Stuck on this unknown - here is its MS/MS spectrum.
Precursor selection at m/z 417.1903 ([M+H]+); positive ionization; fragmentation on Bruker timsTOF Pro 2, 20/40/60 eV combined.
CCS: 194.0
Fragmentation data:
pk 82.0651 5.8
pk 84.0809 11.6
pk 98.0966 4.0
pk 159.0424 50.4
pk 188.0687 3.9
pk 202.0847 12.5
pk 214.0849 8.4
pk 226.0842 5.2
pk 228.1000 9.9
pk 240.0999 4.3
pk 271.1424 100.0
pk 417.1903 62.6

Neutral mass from [M+H]+: 417.1903 - 1.0073 = 416.1830 Da.
10 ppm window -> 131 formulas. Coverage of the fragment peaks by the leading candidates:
C17H21FN10O2 -0.7 ppm, 100%
C19H33ClN4S2 -1.2 ppm, 100%
C22H23F3N4O +1.5 ppm, 100%
C20H20N10O +2.1 ppm, 100%
No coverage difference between C22H23F3N4O and C20H20N10O was observed; formula = C22H23F3N4O (+1.5 ppm, RDBE 12).
Observed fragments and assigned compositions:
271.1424 C14H18F3N2+, loss of C8H6N2O
228.1000 C12H13F3N+, loss of C10H11N3O
202.0847 C10H11F3N+, loss of C12H13N3O
159.0424 C8H6F3+, loss of C14H18N4O
84.0809 C5H10N+, loss of C17H14F3N3O
Pieces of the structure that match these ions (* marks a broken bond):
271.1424 *CN1CCCN(Cc2ccc(C(F)(F)F)cc2)CC1
159.0424 *Cc1ccc(C(F)(F)F)cc1
Verdict: 1-[(3-phenyl-1,2,4-oxadiazol-5-yl)methyl]-4-{[4-(trifluoromethyl)phenyl]methyl}-1,4-diazepane, formula C22H23F3N4O, SMILES FC(F)(F)c1ccc(CN2CCCN(Cc3nc(-c4ccccc4)no3)CC2)cc1.
